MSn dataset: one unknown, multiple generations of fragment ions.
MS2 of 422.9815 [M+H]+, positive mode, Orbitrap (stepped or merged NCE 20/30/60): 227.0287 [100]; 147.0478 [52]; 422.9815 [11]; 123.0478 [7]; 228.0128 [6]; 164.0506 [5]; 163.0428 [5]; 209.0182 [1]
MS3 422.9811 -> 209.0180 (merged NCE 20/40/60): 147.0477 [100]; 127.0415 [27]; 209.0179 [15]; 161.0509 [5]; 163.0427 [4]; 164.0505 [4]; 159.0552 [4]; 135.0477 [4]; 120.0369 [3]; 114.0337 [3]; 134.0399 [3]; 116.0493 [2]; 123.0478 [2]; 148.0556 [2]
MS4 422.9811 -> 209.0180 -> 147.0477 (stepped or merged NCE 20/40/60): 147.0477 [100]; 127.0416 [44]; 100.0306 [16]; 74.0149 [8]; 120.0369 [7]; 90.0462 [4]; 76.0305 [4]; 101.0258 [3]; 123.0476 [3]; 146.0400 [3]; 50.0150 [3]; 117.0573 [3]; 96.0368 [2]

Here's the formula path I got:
C17H13BrFN2O3S+ -(C8H7BrO2)-> C9H6FN2OS+ -(NOS)-> C9H6FN+
- Deduce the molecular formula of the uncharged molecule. C17H12BrFN2O3S
- Translate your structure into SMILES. O=C(Cc1ccc(Br)cc1)NS(=O)(=O)c1ccc(F)c2ncccc12
